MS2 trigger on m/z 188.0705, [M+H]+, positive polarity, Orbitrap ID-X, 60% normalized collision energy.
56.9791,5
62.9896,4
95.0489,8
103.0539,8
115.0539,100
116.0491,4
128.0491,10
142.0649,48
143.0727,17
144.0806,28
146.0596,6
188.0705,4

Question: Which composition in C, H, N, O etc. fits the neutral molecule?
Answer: C11H9NO2
Question: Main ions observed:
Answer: 144.0806 C10H10N+, 143.0727 C10H9N+, 142.0649 C10H8N+
Question: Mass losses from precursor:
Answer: CO2 (carbon dioxide) to 144.0806, CH2O2 (formic acid (or H2O + CO)) to 142.0649
Question: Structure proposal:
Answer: Cc1nc2ccccc2cc1C(=O)O
